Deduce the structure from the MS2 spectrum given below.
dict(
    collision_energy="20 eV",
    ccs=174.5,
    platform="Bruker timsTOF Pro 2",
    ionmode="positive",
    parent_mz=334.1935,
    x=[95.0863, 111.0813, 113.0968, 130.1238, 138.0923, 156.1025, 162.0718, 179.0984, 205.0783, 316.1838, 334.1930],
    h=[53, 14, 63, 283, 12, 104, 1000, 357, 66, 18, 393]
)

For [M+H]+ the neutral molecule weighs 334.1935 - 1.0073 = 333.1862.
Formula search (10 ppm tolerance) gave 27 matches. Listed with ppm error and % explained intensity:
C9H26F2N7O2P +2.6 ppm, 76%
C18H24FN3O2 +2.9 ppm, 86%
C8H22F3N9O2 +4.1 ppm, 73%
C13H27N5O3S +8.3 ppm, 81%
C16H32NO2PS -8.7 ppm, 81%
best_formula=C18H24FN3O2 ppm_error=+2.9 rdbe=8
Going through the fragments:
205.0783 C11H10FN2O+, loss of C7H15NO
179.0984 C10H12FN2+, loss of C8H13NO2
162.0718 C10H9FN+, loss of C8H16N2O2
156.1025 C8H14NO2+, loss of C10H11FN2
130.1238 C7H16NO+, loss of C11H9FN2O
Correct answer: CC1CC(CNC(=O)NCCc2c[nH]c3ccc(F)cc23)CCO1 with formula C18H24FN3O2
